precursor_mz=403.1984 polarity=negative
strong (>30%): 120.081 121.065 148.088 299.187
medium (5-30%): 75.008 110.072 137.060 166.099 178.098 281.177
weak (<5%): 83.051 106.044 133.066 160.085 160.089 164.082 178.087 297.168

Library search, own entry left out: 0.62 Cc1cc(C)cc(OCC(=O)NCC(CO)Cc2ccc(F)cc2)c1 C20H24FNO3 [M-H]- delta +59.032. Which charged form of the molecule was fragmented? [M+HCOO]-. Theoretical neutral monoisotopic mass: 358.2005. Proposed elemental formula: C19H26N4O3. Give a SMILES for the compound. N(CC1CC(c2nncn2C)CC1O)C(=O)COc1ccc(CC)cc1. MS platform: Bruker timsTOF Pro 2. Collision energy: 40 eV. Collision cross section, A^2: 194.1.
